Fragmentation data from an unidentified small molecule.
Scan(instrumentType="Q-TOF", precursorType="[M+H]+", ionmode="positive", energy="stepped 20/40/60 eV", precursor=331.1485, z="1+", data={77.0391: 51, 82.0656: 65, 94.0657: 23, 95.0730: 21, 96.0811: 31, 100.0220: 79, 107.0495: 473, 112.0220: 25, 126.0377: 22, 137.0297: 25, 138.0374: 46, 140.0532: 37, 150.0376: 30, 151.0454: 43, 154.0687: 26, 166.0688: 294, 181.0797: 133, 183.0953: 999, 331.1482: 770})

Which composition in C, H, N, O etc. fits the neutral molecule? C18H22N2O2S
Structure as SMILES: c1cc(CCC(=O)N2CCC(c3ncc(C)s3)CC2)ccc1O
